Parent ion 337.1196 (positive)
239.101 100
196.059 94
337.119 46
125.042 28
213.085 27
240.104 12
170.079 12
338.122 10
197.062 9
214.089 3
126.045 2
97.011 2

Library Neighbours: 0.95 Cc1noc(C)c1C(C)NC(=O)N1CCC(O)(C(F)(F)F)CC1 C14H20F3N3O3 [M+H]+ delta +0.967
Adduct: [M+H]+
Formula: C14H19F3N2O2S
Fragments: 170.079 C6H11F3NO+, 125.042 C7H9S+
Smiles: CC(Cc1cccs1)NC(=O)N1CCC(O)(C(F)(F)F)CC1
Name: 4-hydroxy-N-[1-(thiophen-2-yl)propan-2-yl]-4-(trifluoromethyl)piperidine-1-carboxamide
Instrument: Bruker timsTOF Pro 2
Collision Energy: 20 eV
Ccs: 169.6
